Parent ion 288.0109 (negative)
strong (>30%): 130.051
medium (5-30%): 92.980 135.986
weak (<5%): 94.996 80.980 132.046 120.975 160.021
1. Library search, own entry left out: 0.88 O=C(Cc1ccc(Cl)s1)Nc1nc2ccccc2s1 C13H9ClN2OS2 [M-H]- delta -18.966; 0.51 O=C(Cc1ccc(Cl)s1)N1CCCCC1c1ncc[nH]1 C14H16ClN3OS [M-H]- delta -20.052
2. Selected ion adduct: [M-H]-
3. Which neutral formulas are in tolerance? C11H12ClNO4S (+2.1 ppm), C6H13Cl2N5O2S (+5.1 ppm), C15H4ClN5 (+9.2 ppm); 52 CHNOPSFCl formulas within 10 ppm
4. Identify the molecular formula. C11H12ClNO4S
5. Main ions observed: 135.986 C6H2NOS-, 130.051 C5H8NO3-, 94.996 C5H3S-, 92.980 C5HS-, 80.980 C4HS-
6. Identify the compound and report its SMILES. O=C(O)C1CN(C(=O)Cc2ccc(Cl)s2)CCO1
7. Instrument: Bruker timsTOF Pro 2
8. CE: 60 eV
